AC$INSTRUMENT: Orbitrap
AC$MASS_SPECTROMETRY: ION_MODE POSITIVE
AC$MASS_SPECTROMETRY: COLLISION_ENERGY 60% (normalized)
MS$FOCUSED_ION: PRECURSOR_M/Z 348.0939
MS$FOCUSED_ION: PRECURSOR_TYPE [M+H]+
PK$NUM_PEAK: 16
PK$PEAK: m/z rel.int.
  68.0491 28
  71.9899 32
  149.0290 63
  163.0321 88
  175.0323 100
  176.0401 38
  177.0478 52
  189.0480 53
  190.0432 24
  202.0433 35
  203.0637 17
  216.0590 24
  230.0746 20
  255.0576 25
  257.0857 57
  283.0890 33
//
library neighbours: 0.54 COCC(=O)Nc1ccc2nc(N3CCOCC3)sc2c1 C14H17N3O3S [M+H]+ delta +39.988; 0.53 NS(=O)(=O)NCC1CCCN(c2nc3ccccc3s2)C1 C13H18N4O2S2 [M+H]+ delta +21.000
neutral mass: 347.0875
candidate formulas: C12H13ClF3N7 (-2.0 ppm), C15H17N5OS2 (-2.4 ppm), C16H18N3O2PS (+2.6 ppm), C11H19F2NO7S (+4.6 ppm); 42 CHNOPSFCl formulas within 5 ppm
formula: C15H17N5OS2
precursor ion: C15H18N5OS2+
fragments: 189.0480 C10H9N2S+; 175.0323 C9H7N2S+; 163.0321 C8H7N2S+
smiles: C1CN(c2nc(COC)ns2)CCN1c1nc2ccccc2s1
